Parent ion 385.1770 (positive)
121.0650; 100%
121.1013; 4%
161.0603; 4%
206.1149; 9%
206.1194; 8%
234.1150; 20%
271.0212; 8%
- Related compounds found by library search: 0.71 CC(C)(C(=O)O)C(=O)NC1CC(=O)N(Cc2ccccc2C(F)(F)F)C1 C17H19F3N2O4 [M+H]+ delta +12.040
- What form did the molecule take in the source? [M+H]+
- Neutral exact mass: 384.1685
- What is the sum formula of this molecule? C21H24N2O5
- Can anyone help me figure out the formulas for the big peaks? 234.1150 C13H16NO3+, 206.1194 C12H16NO2+, 121.0650 C8H9O+
- Structure, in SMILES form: CCN(CC(=O)Nc1ccc2c(c1)OCCO2)C(=O)Cc1ccc(OC)cc1
- Instrument: Bruker timsTOF Pro 2
- CE: 40 eV
- Collision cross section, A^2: 277.8
